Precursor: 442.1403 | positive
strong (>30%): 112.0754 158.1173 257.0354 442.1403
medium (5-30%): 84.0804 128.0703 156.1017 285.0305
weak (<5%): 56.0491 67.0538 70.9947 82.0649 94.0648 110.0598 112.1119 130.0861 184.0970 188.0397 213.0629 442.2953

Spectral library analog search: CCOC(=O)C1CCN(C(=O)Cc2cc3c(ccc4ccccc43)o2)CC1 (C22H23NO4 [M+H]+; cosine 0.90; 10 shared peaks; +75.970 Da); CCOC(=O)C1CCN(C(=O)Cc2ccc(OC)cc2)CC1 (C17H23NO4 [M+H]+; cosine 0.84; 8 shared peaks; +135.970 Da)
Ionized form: [M+H]+
Best-fit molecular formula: C20H22F3N3O3S
Top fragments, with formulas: 285.0305 C12H8F3N2OS+, 257.0354 C11H8F3N2S+, 158.1173 C8H16NO2+, 156.1017 C8H14NO2+, 128.0703 C6H10NO2+, 112.0754 C6H10NO+, 84.0804 C5H10N+, 56.0491 C3H6N+
Deduced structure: CCOC(=O)C1CCN(C(=O)Cc2csc(Nc3cccc(C(F)(F)F)c3)n2)CC1
MS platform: Orbitrap ID-X
Energy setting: merged NCE 20/45/60
